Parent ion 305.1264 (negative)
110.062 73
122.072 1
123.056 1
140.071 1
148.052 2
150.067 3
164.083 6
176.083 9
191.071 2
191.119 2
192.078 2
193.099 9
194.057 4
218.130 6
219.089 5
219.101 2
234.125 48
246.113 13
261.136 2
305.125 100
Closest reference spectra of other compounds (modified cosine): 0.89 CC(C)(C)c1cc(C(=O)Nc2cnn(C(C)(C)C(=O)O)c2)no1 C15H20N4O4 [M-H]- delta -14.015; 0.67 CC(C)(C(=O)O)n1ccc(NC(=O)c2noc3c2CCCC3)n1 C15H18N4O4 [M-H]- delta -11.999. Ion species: [M-H]-. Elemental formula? C14H18N4O4. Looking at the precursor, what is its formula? C14H17N4O4-. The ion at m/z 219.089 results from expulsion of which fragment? C4H6O2. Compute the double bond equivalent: 8. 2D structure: CC(C)c1cc(C(=O)Nc2cnn(C(C)(C)C(=O)O)c2)no1. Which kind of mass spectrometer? Bruker timsTOF Pro 2. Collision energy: 20 eV.
